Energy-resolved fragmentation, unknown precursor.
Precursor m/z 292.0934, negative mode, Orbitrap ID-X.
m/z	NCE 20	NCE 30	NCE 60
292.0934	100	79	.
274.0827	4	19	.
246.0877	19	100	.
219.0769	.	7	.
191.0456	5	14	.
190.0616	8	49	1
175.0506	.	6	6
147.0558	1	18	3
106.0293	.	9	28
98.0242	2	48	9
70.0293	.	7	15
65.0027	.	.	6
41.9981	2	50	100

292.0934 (C13H14N3O5-) is most intense at low collision energy but is overtaken by 41.9981 (CNO-) at high collision energy.
Q: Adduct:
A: [M-H]-
Q: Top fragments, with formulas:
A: 274.0827 C13H12N3O4-, 246.0877 C12H12N3O3-, 190.0616 C9H8N3O2-, 147.0558 C8H7N2O-, 98.0242 C4H4NO2-, 70.0293 C3H4NO-, 41.9981 CNO-
Q: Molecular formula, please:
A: C13H15N3O5
Q: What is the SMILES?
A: Cc1cc(C(=O)NCC(C)(O)C(=O)O)c2c(C)noc2n1
